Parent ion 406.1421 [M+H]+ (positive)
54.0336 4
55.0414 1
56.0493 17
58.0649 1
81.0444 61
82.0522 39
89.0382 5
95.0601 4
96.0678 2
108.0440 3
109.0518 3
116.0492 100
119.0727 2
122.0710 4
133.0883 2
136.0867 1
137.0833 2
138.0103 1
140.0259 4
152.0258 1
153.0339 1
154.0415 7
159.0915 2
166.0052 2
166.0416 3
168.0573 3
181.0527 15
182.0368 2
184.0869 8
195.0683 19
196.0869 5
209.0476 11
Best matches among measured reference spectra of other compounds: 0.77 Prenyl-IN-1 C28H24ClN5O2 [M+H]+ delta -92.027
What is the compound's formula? C22H20ClN5O
What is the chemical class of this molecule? Organoheterocyclic compounds > Diazinanes > Piperazines
Predicted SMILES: N#Cc1ccc(Cn2cncc2CN2CCN(c3cccc(Cl)c3)C(=O)C2)cc1
Instrument: Orbitrap ID-X
Which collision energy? NCE 60
